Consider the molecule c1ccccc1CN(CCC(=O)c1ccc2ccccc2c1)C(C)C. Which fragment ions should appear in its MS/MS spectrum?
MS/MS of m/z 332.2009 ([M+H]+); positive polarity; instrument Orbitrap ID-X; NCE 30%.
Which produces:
strong (>30%): 162.1279
medium (5-30%): 91.0541
